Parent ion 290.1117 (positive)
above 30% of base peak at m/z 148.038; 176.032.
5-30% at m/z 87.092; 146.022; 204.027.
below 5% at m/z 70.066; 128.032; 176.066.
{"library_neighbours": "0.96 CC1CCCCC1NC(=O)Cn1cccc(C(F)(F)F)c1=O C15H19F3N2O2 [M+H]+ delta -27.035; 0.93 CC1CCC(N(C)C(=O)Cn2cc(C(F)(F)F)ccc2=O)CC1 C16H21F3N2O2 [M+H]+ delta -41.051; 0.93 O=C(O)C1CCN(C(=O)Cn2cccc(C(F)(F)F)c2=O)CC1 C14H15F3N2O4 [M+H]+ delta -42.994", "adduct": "[M+H]+", "neutral_mass": "289.1038", "candidate_formulas": "C15H16FN3S (-1.6 ppm), C12H14F3N3O2 (+2.1 ppm), C8H16N7O3P (-2.8 ppm), C11H19ClF3NO2 (-4.2 ppm), C7H17F2N5O3S (+8.3 ppm); 27 CHNOPSFCl formulas within 10 ppm", "formula": "C12H14F3N3O2", "smiles": "NC1CCN(C(=O)Cn2cccc(C(F)(F)F)c2=O)C1", "instrument": "Bruker timsTOF Pro 2", "collision_energy": "40 eV", "ccs": "156.6"}
